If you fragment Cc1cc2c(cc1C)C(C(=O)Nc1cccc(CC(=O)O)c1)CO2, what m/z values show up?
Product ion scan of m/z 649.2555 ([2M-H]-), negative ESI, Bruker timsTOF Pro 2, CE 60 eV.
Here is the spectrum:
161.0607 100 C10H9O2-
106.0664 57 C7H8N-
280.1349 16 C18H18NO2-
160.0526 9 C10H8O2-
147.0810 5 C10H11O-
146.0610 4 C9H8NO-
118.0655 4 C8H8N-
173.0602 2 C11H9O2-
133.0654 2 C9H9O-
Collision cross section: 250.4
